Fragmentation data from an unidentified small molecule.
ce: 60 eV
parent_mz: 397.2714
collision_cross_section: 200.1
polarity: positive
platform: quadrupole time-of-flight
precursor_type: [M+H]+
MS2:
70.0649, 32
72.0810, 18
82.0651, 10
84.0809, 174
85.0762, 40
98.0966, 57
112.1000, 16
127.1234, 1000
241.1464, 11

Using [M+H]+, the arithmetic 397.2714 - 1.0073 gives 396.2641 Da for M.
Of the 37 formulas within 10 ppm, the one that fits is C22H32N6O (+0.9 ppm, RDBE 10).
The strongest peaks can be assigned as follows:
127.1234 C7H15N2+, loss of C15H18N4O
98.0966 C6H12N+, loss of C16H21N5O
85.0762 C4H9N2+, loss of C18H24N4O
84.0809 C5H10N+, loss of C17H23N5O
70.0649 C4H8N+, loss of C18H25N5O
Candidate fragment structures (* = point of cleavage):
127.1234 *C(C)(C)N1CCNCC1
85.0762 *N1CCNCC1
70.0649 *CCNCC*
Result: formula C22H32N6O, SMILES CC1(C)Cc2c(cnn2-c2ccncc2)CN(C(=O)C(C)(C)N2CCNCC2)C1
